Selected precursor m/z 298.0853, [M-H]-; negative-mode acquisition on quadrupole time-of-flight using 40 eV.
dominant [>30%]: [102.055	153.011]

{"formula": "C14H18ClNO4", "smiles": "COc1ccc(CCC(=O)N(C)C(C)C(=O)O)cc1Cl"}
